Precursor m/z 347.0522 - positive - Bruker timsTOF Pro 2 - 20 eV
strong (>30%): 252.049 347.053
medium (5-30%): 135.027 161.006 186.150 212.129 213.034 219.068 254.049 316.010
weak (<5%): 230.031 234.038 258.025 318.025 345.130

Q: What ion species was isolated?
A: [M+H]+
Q: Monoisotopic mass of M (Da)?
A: 346.0446
Q: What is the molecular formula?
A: C16H14N2O3S2
Q: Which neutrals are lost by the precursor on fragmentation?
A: CH5N (methylamine) to 316.010
Q: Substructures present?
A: amide; sulfonamide; benzene ring; thiophene
Q: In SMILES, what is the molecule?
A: CNS(=O)(=O)c1cccc(NC(=O)c2ccc3sccc3c2)c1
Q: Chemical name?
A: N-[3-(methylsulfamoyl)phenyl]-1-benzothiophene-5-carboxamide
